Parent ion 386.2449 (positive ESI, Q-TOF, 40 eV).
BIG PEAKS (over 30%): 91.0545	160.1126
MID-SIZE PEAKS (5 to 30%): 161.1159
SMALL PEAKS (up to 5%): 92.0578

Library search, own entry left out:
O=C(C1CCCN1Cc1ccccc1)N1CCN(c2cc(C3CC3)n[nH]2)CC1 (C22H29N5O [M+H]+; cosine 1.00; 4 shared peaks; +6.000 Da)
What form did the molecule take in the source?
[M+H]+
Give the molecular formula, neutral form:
C22H31N3O3
Which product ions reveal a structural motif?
91.0545 = benzyl/tropylium
Resolved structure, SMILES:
O=C(C1CCCN(C(=O)C2CCCN2Cc2ccccc2)C1)N1CCOCC1
